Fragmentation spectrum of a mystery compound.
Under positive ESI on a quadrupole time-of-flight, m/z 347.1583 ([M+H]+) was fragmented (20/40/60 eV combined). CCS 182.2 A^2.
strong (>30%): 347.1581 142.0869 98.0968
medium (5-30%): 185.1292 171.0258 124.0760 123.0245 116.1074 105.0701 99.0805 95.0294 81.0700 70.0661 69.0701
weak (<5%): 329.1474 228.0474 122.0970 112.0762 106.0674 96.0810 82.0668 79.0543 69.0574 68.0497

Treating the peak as [M+H]+ leaves a neutral of 347.1583 - 1.0073 = 346.1510 Da.
Accurate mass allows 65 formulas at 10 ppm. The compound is C16H21F3N2O3 (+1.7 ppm, 6 rings plus double bonds).
Interpreting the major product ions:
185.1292 C9H17N2O2+, loss of C7H5F3O
142.0869 C7H12NO2+, loss of C9H10F3NO
123.0245 C7H4FO+, loss of C9H18F2N2O2
116.1074 C6H14NO+, loss of C10H8F3NO2
105.0701 C8H9+, loss of C8H13F3N2O3
98.0968 C6H12N+, loss of C10H10F3NO3
81.0700 C6H9+, loss of C10H13F3N2O3
70.0661 C4H8N+, loss of C12H14F3NO3; pyrrolinium (proline/pyrrolidine immonium)
69.0701 C5H9+, loss of C11H13F3N2O3
Fragments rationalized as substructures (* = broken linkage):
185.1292 *CCNC(=O)N1CCC(C(C)O)C1
142.0869 *C(=O)N1CCC(C(C)O)C1
116.1074 *N1CCC(C(C)O)C1
98.0968 *C(C)C1CCN(*)C1
The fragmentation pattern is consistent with CC(O)C1CCN(C(=O)NCCOc2cccc(C(F)(F)F)c2)C1, formula C16H21F3N2O3.
